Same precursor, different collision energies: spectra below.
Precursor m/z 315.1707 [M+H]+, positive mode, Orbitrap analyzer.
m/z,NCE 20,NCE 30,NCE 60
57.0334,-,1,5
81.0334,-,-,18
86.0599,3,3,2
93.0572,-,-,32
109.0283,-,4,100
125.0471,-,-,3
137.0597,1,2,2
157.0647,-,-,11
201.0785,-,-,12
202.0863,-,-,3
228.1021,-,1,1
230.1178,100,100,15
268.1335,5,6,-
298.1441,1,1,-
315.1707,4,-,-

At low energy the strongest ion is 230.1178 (C14H16NO2+), but at high energy 109.0283 (C6H5O2+) outgrows it.
1. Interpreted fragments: 230.1178 C14H16NO2+, 201.0785 C12H11NO2+, 157.0647 C11H9O+, 109.0283 C6H5O2+, 93.0572 C6H7N+, 81.0334 C5H5O+
2. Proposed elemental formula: C18H22N2O3
3. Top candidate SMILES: CCOc1ccc(Oc2ccc(NC(=O)C(C)CN)cc2)cc1
